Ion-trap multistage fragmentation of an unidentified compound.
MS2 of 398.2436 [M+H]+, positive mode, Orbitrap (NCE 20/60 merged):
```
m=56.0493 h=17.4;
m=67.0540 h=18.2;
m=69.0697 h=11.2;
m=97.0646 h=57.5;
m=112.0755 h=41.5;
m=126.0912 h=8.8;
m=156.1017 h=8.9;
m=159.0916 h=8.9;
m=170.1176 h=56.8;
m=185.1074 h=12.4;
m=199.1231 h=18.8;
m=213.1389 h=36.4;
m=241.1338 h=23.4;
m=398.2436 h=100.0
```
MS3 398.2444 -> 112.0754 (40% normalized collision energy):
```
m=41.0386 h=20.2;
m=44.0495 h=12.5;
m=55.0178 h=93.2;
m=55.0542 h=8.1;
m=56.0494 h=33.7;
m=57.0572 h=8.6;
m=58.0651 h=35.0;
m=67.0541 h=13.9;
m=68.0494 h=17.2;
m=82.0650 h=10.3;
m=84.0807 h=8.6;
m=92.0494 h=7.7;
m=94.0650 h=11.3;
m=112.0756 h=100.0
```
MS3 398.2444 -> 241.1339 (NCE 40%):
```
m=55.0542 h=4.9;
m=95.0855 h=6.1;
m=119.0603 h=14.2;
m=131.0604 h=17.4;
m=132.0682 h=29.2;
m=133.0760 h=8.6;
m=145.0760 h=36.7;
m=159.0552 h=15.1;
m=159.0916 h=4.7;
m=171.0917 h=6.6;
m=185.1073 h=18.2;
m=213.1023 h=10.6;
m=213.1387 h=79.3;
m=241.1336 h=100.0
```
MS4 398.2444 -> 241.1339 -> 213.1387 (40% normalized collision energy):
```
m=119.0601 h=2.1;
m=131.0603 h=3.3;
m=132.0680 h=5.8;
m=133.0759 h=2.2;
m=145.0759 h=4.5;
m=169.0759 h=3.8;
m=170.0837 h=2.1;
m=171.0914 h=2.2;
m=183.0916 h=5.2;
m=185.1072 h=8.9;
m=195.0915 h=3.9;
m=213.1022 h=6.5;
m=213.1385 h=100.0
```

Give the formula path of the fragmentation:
C23H32N3O3+ -(C17H22N2O2)-> C6H10NO+
C23H32N3O3+ -(C8H15NO2)-> C15H17N2O+ -(CO)-> C14H17N2+
1. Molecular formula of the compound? C23H31N3O3
2. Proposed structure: O=C(Cn1c(C2CCCCC2)nc2ccccc21)N1CCOC2(CCOCC2)C1
